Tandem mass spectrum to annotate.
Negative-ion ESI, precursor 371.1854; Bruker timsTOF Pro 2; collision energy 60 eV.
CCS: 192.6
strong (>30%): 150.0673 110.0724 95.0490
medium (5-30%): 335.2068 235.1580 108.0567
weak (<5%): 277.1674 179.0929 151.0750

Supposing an [M+Cl]- ion, M works out to 371.1854 - 34.9694 = 336.2160 Da.
Of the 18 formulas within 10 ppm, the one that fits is C17H28N4O3 (-0.4 ppm, RDBE 6).
Fragments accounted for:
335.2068 C17H27N4O3-, loss of hydrogen chloride (ClH)
179.0929 C8H11N4O-, loss of C9H17ClO2
150.0673 C7H8N3O-, loss of C10H20ClNO2
110.0724 C5H8N3-, loss of C12H20ClNO3
108.0567 C5H6N3-, loss of C12H22ClNO3
95.0490 C6H7O-, loss of C11H21ClN4O2
Interpreted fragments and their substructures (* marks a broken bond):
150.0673 *CC(=O)Nc1cc(C)nn1C
110.0724 *Nc1cc(C)nn1C
108.0567 *Nc1cc(C)nn1C
95.0490 *CC1(*)CCCOC1
Formula C17H28N4O3 - structure Cc1cc(NC(=O)CN2CC(C)(C)OC3(CCCOC3)C2)n(C)n1.
